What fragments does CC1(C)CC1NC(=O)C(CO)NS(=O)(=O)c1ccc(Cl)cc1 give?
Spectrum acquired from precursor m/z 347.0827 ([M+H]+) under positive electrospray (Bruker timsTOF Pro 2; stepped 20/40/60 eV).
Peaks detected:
75.0229 5%
86.0967 53%
110.9999 100%
139.0063 11%
158.9671 7%
174.9619 48%
176.9779 7%
233.9992 76%
261.0104 6%
279.0206 12%
291.0212 5%
347.0833 8%
